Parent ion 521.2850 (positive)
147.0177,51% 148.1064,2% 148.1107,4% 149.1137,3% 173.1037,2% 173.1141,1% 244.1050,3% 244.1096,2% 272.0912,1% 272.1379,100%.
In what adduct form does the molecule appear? [2M+Na]+. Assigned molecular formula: C13H19N3O2. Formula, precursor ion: C26H38N6NaO4+. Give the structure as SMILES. Cc1cc(NC(=O)N2CCC3(CCC3)CC2)no1. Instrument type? Bruker timsTOF Pro 2. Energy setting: 60 eV. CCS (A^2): 244.3.
